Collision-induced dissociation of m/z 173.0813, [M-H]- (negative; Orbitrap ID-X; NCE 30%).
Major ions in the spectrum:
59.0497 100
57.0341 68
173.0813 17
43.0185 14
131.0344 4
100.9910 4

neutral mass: 174.0892
formula: C8H14O4
rdbe: 2
smiles: CC(C)OC1(C(=O)O)CCOC1
